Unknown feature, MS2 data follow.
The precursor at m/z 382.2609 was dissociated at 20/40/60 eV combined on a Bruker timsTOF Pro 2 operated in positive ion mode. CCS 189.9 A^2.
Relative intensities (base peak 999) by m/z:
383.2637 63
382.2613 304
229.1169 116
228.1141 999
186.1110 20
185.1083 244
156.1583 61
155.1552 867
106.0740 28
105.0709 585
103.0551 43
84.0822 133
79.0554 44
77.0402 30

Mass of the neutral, [M+H]+ basis: 382.2609 - 1.0073 = 381.2536 Da
We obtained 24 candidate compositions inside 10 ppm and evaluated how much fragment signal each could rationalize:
C22H31N5O +2.0 ppm, 92%
C14H35N7O3S +3.7 ppm, 63%
C17H31F4N5 +5.4 ppm, 64%
Consensus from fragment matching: C22H31N5O (+2.0 ppm error, RDBE 10).
Fragment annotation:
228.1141 C13H14N3O+, loss of C9H18N2
185.1083 C12H13N2+, loss of C10H19N3O
155.1552 C9H19N2+, loss of C13H13N3O
105.0709 C8H9+, loss of C14H23N5O
84.0822 C5H10N+, loss of C17H22N4O
Q: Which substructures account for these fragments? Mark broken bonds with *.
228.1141 *C(=O)NCc1nccn1CCc1ccccc1
185.1083 *Cc1nccn1CCc1ccccc1
155.1552 *N1CCC(CN2CCCC2)C1
105.0709 *CCc1ccccc1
The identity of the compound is O=C(NCc1nccn1CCc1ccccc1)N1CCC(CN2CCCC2)C1, formula C22H31N5O.
